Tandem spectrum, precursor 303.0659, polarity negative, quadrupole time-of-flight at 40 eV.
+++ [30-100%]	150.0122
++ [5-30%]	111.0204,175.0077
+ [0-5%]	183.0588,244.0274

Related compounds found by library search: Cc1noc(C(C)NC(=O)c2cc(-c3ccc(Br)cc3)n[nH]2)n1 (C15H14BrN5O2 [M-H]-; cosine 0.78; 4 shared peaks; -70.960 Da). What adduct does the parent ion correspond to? [M-H]-. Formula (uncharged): C14H13ClN4O2. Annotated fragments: 175.0077 C9H4ClN2-; 150.0122 C8H5ClN-. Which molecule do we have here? 3-chloro-N-[1-(3-methyl-1,2,4-oxadiazol-5-yl)ethyl]-1H-indole-2-carboxamide. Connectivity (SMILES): Cc1noc(C(C)NC(=O)c2[nH]c3ccccc3c2Cl)n1.
